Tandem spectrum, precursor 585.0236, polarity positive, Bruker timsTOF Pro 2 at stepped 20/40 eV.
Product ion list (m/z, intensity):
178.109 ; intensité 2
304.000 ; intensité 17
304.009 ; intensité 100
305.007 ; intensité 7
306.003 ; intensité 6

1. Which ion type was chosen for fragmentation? [2M+Na]+
2. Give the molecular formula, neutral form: C12H11NO3S2
